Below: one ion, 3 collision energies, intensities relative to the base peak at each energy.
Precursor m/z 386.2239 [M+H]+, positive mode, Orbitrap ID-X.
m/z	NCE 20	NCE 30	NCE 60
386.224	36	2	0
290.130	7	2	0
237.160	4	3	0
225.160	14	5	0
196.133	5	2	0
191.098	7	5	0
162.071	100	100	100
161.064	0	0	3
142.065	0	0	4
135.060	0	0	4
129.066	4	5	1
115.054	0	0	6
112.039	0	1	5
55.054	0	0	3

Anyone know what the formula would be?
C22H28FN3O2
Structure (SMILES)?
O=C(NC1CCCCCC1)C1CC(=O)N(CCc2c[nH]c3ccc(F)cc23)C1
